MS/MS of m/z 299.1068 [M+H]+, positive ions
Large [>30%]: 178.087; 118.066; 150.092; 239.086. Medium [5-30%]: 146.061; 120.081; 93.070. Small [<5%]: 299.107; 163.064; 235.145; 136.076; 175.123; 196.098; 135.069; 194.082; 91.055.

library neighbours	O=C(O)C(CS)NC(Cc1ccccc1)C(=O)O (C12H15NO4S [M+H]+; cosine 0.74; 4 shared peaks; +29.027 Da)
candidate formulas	C13H18N2O4S (+2.7 ppm), C8H19ClN6O2S (+5.5 ppm), C12H21Cl2FN2O (-6.6 ppm); 42 CHNOPSFCl formulas within 10 ppm
formula	C13H18N2O4S
precursor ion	C13H19N2O4S+
fragments	239.086 C11H15N2O2S+, 178.087 C10H12NO2+, 163.064 C9H9NO2+, 150.092 C9H12NO+, 146.061 C9H8NO+, 120.081 C8H10N+, 118.066 C8H8N+, 93.070 C7H9+
smiles	COC(=O)CNc1cccc(S(=O)(=O)NC2CC2)c1C
name	methyl 2-{[3-(cyclopropylsulfamoyl)-2-methylphenyl]amino}acetate
instrument	Bruker timsTOF Pro 2
collision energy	20 eV
ccs	171.6
